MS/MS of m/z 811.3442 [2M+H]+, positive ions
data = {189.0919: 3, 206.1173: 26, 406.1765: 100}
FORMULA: C23H23N3O4
FRAGMENTS: 406.1765 C23H24N3O4+, 206.1173 C12H16NO2+
GROUPS: amide; benzene ring; pyrrolidine; pyrimidine
SMILES: c12ccccc1nc(CCC(=O)N1CCCC1c1ccc3c(c1)OCCO3)[nH]c2=O
INSTRUMENT: Bruker timsTOF Pro 2
COLLISION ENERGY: 40 eV
CCS: 270.1
